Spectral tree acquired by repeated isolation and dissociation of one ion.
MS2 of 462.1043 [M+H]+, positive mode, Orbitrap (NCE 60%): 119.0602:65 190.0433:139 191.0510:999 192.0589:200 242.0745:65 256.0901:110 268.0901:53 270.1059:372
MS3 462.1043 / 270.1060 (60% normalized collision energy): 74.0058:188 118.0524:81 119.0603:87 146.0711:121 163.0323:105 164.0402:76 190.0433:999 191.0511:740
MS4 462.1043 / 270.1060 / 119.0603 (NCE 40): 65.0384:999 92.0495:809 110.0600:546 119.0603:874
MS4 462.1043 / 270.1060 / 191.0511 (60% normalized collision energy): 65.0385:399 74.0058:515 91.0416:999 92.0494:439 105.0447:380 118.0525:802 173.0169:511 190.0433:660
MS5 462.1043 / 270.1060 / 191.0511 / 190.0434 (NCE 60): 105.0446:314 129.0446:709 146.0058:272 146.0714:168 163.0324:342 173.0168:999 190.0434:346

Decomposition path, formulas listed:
C22H22ClFN3O3S+, minus C7H6ClFO3 gives C15H16N3S+, minus C8H9NS gives C7H7N2+
C22H22ClFN3O3S+, minus C7H6ClFO3 gives C15H16N3S+, minus C6H7 gives C9H9N3S+, minus H gives C9H8N3S+
Q: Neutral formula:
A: C22H21ClFN3O3S
Q: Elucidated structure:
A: O=C(O)C1(Cc2cccc(Nc3nccs3)n2)CCC(Oc2cccc(Cl)c2F)CC1
